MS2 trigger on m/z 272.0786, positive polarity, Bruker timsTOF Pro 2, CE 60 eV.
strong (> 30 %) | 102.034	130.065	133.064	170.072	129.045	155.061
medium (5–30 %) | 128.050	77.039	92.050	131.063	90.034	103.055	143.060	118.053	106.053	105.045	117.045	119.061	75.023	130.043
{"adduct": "[M+H]+", "formula": "C12H9N5O3", "smiles": "O=C1CCC2(C(=O)O)N1c1ccccc1-c1nnnn12"}
